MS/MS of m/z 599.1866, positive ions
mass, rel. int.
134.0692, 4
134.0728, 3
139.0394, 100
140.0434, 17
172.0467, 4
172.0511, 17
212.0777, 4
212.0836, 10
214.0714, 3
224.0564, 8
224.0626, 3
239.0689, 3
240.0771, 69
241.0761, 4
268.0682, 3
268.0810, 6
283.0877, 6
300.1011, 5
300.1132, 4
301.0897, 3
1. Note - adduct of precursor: [2M+H]+
2. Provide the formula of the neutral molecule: C15H13N3O4
3. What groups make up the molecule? ester; amide; methoxy; benzene ring; furan; pyrazole
4. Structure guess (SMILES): n1cc2cc(NC(=O)c3ccoc3CC(=O)OC)ccc2[nH]1
5. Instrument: Bruker timsTOF Pro 2
6. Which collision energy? 60 eV
7. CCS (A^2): 241.5
